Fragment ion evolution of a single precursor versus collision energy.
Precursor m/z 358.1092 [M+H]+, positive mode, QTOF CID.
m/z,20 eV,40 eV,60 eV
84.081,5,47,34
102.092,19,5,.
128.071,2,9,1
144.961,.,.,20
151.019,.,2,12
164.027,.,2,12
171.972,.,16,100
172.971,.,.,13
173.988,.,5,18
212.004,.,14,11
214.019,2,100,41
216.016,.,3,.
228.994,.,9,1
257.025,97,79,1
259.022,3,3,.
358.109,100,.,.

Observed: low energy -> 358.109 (C16H22Cl2N3O2+) base peak; high energy -> 171.972 (C7H4Cl2N+) base peak.
- Formula: C16H21Cl2N3O2
- Inferred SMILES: CC1(O)CCN(C(=O)NC2CCN(c3ccc(Cl)cc3Cl)C2)C1
